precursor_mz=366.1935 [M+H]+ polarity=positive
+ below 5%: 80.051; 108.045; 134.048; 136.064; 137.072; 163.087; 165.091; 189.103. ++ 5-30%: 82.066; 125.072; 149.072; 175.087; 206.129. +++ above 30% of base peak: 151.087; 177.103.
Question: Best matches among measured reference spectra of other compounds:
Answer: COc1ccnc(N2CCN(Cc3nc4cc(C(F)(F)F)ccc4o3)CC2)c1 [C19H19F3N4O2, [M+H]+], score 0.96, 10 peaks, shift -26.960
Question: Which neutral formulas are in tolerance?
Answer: C17H24FN5O3 (-0.3 ppm), C20H23N5O2 (+2.9 ppm), C12H28ClN9S (-4.0 ppm), C19H27NO6 (+6.5 ppm); 39 CHNOPSFCl formulas within 10 ppm
Question: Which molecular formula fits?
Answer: C20H23N5O2
Question: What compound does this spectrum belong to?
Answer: 1-(4-methoxypyridin-2-yl)-4-[2-(3-phenyl-1,2,4-oxadiazol-5-yl)ethyl]piperazine
Question: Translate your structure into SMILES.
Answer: COc1ccnc(N2CCN(CCc3nc(-c4ccccc4)no3)CC2)c1
Question: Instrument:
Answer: Bruker timsTOF Pro 2
Question: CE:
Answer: 40 eV
Question: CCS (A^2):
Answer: 182.0
